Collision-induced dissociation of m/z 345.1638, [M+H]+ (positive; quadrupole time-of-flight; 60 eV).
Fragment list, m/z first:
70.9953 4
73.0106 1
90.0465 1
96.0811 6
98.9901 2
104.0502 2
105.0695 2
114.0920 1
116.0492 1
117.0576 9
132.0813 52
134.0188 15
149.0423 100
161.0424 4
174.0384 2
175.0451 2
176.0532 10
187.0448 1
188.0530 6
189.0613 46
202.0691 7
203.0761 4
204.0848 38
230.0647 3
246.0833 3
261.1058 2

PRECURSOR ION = C19H25N2O2S+
FORMULA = C19H24N2O2S
SMILES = CCc1ccc(-c2nc(C)c(C(=O)N(C)C3CCCC3O)s2)cc1
